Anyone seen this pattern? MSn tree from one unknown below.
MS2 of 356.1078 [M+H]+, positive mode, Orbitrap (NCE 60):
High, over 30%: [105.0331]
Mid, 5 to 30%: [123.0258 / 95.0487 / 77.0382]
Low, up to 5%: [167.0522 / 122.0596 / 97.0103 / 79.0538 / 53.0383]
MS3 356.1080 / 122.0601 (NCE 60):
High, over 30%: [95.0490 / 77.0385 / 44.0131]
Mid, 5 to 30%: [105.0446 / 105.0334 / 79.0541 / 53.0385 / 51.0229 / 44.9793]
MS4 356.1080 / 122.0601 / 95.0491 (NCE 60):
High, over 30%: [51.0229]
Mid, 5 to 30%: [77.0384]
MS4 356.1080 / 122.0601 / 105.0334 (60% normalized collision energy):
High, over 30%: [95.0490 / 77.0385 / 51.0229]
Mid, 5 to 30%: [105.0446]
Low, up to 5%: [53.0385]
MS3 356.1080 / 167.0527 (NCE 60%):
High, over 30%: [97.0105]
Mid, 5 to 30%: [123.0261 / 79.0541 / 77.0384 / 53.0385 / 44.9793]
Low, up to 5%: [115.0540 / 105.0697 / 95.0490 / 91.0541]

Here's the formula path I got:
C17H23ClNO3S+, minus C10H15ClO2S gives C7H8NO+, minus CHN gives C6H7O+
C17H23ClNO3S+, minus C10H15ClO2S gives C7H8NO+, minus H3N gives C7H5O+
C17H23ClNO3S+, minus C8H12ClNO2 gives C9H11OS+
Q: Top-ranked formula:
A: C17H22ClNO3S
Q: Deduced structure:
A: COC(=O)CCCCC1SCC(NC(=O)c2ccccc2)C1Cl
